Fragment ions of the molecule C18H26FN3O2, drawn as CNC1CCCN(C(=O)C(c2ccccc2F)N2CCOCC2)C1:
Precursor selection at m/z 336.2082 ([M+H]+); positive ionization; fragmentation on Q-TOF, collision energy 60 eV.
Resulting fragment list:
strong (>30%): 103.0550 109.0455 123.0613 194.0987
medium (5-30%): 77.0394 84.0815 135.0490 150.0723
weak (<5%): 122.0407 133.0460 148.0571 178.1032
CCS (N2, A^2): 175.3
